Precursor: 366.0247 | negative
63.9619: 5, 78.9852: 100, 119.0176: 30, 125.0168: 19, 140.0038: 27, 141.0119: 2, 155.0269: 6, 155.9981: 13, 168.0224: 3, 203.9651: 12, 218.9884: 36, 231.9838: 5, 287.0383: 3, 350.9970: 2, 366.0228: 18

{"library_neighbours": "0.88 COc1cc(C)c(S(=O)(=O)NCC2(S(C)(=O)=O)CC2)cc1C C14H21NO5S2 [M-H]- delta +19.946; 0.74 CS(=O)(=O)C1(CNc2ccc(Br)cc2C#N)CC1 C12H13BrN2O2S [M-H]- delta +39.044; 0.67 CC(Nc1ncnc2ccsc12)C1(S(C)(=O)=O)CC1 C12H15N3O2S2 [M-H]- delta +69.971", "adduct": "[M-H]-", "formula": "C13H18ClNO5S2", "precursor_ion": "C13H17ClNO5S2-", "smiles": "COc1cc(C)c(S(=O)(=O)NCC2(S(C)(=O)=O)CC2)cc1Cl", "instrument": "Bruker timsTOF Pro 2", "collision_energy": "40 eV", "ccs": "181.5"}
